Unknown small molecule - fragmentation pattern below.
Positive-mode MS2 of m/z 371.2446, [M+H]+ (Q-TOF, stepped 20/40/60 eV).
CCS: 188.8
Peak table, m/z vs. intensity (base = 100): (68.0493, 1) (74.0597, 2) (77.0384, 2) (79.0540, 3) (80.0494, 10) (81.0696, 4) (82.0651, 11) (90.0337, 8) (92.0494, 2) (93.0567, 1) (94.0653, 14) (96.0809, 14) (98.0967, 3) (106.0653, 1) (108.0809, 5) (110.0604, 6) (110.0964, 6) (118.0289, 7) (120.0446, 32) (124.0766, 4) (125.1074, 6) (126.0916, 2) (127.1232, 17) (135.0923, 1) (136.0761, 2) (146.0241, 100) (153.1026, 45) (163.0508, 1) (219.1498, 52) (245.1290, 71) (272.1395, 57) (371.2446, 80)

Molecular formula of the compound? C21H30N4O2
SMILES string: C1CCCC(C)N1C(=O)c1ccc(NC(=O)N2CC3CCNCC3C2)cc1
What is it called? rac-(3aR,7aR)-N-[4-(2-methylpiperidine-1-carbonyl)phenyl]-octahydro-1H-pyrrolo[3,4-c]pyridine-2-carboxamide
